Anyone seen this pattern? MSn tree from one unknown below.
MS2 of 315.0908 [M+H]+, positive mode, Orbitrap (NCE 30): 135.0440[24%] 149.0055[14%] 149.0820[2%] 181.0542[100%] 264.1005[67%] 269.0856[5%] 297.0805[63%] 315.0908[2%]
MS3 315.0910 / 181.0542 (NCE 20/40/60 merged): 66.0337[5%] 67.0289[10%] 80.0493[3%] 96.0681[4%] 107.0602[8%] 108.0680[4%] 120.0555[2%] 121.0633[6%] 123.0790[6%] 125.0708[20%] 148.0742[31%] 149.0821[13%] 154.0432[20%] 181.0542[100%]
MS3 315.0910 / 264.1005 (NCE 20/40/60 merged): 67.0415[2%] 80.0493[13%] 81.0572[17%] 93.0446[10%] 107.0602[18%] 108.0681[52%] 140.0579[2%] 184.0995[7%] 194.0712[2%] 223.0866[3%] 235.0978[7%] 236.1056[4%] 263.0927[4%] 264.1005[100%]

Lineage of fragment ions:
C15H15N4O2S+, minus C8H6O2 gives C7H9N4S+
1. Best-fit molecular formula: C15H14N4O2S
2. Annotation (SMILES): C(Sc1nc2nc(C)cc(C)n2n1)c1ccccc1C(=O)O
